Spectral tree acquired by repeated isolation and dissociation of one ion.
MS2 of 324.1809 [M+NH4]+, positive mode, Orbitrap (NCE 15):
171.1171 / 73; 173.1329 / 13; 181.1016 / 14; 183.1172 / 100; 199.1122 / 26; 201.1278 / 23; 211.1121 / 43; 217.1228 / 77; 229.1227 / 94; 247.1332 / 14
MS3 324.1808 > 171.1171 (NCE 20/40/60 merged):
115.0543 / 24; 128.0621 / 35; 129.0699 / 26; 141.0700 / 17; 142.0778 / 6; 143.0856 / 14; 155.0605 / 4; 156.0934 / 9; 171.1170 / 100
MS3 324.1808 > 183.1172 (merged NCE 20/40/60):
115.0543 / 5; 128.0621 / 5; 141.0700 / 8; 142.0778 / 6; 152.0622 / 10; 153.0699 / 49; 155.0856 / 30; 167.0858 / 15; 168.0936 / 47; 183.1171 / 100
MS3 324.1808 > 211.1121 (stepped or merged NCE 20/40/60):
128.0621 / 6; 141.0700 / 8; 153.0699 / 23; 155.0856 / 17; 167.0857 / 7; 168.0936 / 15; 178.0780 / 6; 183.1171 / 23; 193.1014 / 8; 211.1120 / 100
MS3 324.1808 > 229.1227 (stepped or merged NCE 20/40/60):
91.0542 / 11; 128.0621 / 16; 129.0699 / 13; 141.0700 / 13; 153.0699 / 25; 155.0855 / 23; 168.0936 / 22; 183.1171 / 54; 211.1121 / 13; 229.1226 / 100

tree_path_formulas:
C17H26NO5+ -(C4H11NO5)-> C13H15+
C17H26NO5+ -(C3H11NO5)-> C14H15+
C17H26NO5+ -(C2H11NO4)-> C15H15O+
C17H26NO5+ -(C2H9NO3)-> C15H17O2+
Candidate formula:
C17H22O5
Classification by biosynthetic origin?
Terpenoids; Sesquiterpenoids; Germacrane sesquiterpenoids
Output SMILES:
C12C=C(COC(C)=O)CCC=C(CO)CCC1C(=C)C(=O)O2
Library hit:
Perymeniolide
